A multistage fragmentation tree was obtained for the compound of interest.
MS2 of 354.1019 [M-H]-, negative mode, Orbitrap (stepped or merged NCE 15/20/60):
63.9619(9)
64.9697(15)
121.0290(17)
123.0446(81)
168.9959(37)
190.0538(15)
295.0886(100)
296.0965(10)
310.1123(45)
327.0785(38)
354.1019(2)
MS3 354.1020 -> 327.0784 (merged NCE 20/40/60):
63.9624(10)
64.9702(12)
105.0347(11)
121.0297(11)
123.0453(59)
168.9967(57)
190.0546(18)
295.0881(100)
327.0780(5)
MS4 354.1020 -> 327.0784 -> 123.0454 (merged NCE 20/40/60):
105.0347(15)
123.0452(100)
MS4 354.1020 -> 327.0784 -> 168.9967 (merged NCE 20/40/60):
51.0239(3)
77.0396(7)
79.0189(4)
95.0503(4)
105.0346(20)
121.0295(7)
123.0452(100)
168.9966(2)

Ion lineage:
C16H20NO6S- -(C2H3)-> C14H17NO6S- -(C7H10NO4S)-> C7H7O2-
C16H20NO6S- -(C2H3)-> C14H17NO6S- -(C7H12NO3)-> C7H5O3S-
Based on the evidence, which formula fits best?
C16H21NO6S
Predicted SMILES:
COc1ccc(CC(=O)O)cc1S(=O)(=O)N1CCC2(CCO2)CC1
